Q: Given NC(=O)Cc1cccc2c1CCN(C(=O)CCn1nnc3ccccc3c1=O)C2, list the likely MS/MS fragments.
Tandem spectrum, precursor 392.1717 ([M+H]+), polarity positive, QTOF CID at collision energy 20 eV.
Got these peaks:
> 129.0707   6 C10H9+
> 157.0653   22 C11H9O+
> 173.1073   8 C11H13N2+
> 174.0552   6 C10H8NO2+
> 176.0716   17
> 189.1030   9 C11H13N2O+
> 192.0655   12
> 215.1186   8 C13H15N2O+
> 217.0986   6 C12H13N2O2+
> 244.1451   18
> 245.1291   100 C14H17N2O2+
> 364.1665   31
CCS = 195.0
